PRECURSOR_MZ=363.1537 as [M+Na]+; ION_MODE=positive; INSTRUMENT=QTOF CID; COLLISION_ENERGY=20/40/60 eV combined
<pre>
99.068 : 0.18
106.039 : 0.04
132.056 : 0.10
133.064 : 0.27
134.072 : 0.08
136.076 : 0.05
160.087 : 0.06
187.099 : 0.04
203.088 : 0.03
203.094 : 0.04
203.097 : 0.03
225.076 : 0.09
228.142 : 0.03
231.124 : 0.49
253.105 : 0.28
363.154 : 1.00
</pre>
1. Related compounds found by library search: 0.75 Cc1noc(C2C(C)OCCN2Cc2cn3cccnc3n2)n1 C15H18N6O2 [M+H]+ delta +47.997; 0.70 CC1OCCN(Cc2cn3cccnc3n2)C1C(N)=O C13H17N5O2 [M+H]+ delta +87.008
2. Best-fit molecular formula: C17H20N6O2
3. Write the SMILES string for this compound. C1CN(Cc2cn3cccnc3n2)C(c2nc(C3CC3)no2)C(C)O1
